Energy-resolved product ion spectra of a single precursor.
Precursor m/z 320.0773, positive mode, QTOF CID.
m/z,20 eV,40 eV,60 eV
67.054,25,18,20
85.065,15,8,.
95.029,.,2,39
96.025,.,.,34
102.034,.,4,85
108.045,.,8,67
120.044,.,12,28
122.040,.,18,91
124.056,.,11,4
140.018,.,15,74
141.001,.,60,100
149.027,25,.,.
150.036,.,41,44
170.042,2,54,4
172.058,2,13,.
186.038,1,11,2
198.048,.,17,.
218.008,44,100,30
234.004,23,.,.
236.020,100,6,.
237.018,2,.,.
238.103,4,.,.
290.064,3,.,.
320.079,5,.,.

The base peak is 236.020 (C8H8F2NO3S+) when the collision energy is low and 141.001 (C6H5O2S+) when it is high.
- The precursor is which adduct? [M+H]+
- Key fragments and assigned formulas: 236.020 C8H8F2NO3S+, 234.004 C8H6F2NO3S+, 218.008 C8H6F2NO2S+, 186.038 C8H9FNOS+, 170.042 C8H6F2NO+, 149.027 C5H9O3S+, 141.001 C6H5O2S+, 124.056 C7H7FN+
- So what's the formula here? C13H15F2NO4S
- Canonical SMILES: O=C(Nc1ccc(S(=O)(=O)CC2CCCO2)cc1)C(F)F
- Molecule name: 2,2-difluoro-N-{4-[(oxolan-2-yl)methanesulfonyl]phenyl}acetamide
